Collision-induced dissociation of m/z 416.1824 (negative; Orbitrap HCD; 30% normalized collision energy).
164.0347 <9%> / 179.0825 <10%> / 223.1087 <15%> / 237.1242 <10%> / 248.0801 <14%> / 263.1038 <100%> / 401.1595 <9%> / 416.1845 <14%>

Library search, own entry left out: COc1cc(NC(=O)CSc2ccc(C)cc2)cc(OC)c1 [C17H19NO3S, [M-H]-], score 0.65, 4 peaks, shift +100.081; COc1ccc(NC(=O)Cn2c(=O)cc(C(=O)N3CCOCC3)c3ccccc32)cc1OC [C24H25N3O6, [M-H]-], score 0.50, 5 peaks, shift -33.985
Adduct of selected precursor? [M-H]-
Which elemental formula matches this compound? C21H27N3O6
Give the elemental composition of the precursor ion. C21H26N3O6-
Structure, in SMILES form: COc1ccc(NC(=O)Cn2cc(OC)c(=O)cc2CN2CCOCC2)cc1OC
